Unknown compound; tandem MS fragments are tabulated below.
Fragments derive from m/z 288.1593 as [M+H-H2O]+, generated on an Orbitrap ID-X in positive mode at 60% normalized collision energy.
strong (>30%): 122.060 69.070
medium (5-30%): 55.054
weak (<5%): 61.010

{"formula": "C17H23NO4", "smiles": "COc1ccc(NC(=O)C2CCC(C)(C(=O)O)C2(C)C)cc1"}
